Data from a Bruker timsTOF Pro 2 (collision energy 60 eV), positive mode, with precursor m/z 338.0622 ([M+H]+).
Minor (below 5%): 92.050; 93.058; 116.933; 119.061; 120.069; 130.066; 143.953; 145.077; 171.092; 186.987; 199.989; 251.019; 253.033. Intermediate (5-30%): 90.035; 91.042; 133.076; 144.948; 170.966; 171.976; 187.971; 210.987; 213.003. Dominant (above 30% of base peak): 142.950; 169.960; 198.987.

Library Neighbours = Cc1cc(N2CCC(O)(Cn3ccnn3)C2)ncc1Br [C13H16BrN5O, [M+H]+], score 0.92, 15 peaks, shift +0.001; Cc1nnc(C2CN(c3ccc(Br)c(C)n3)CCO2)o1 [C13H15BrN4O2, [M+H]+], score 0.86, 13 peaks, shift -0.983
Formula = C13H16BrN5O
Precursor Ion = C13H17BrN5O+
Smiles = c1cc(N2CCC(O)(Cn3ccnn3)C2)nc(C)c1Br
